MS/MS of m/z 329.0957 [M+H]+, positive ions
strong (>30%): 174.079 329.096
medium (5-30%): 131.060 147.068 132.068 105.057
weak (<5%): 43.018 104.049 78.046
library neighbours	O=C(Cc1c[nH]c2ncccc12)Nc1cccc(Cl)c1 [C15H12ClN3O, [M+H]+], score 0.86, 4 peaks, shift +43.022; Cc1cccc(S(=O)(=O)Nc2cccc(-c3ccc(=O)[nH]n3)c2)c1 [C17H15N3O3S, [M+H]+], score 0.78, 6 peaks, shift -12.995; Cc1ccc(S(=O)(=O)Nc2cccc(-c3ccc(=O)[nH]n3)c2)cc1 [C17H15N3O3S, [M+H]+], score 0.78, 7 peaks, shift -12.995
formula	C17H16N2O3S
fragments	174.079 C10H10N2O+, 132.068 C8H8N2+, 131.060 C8H7N2+
smiles	c1(NS(=O)(=O)c2ccccc2C)ccc(-c2cnc(C)o2)cc1
instrument	Orbitrap ID-X
collision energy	merged NCE 20/45/60
